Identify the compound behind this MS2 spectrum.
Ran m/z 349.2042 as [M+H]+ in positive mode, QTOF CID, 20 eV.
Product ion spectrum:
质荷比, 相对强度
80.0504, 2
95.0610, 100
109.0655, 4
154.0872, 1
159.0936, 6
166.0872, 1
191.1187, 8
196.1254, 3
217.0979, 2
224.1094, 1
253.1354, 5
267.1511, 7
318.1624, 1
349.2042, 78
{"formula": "C18H25FN4O2", "smiles": "CCc1ccc(C(=O)N(C)CC2CC(F)CN2Cc2cnn(C)c2)o1"}
